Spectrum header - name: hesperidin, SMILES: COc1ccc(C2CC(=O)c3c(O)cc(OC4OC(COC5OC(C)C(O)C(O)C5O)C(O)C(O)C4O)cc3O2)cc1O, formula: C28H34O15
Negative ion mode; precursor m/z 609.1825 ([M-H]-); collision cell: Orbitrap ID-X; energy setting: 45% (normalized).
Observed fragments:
Major (above 30% of base peak): 301.0703 [C16H13O6-]
Moderate (5-30%): 286.0471 [C15H10O6-]; 257.0811 [C15H13O4-]; 242.0575 [C14H10O4-]; 164.0114 [C8H4O4-]; 125.0241 [C6H5O3-]
Minor (below 5%): 325.0701 [C18H13O6-]; 283.0598 [C16H11O5-]; 258.0521 [C14H10O5-]; 199.0395; 174.0318 [C10H6O3-]; 151.0033 [C7H3O4-]
